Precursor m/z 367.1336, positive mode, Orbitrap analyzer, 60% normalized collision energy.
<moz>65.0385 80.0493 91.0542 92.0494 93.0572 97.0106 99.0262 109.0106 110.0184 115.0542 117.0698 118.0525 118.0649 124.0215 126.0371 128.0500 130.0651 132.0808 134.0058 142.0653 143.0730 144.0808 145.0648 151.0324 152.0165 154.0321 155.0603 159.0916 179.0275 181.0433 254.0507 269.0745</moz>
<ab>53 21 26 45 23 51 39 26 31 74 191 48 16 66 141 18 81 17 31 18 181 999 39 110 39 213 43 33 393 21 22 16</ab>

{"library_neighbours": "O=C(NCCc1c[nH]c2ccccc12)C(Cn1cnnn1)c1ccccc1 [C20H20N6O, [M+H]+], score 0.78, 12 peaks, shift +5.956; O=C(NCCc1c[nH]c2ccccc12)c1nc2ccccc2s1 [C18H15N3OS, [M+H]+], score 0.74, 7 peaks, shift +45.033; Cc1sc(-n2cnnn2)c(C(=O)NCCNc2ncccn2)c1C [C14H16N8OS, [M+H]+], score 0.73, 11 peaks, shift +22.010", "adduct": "[M+H]+", "formula": "C18H18N6OS", "fragments": "154.0321 C7H8NOS+, 152.0165 C7H6NOS+, 144.0808 C10H10N+, 143.0730 C10H9N+, 130.0651 C9H8N+, 126.0371 C6H8NS+, 124.0215 C6H6NS+, 115.0542 C9H7+", "diagnostic_ions": "130.0651 = indolylmethyl (quinolinium)", "smiles": "Cc1sc(-n2cnnn2)c(C(=O)NCCc2c[nH]c3ccccc23)c1C"}
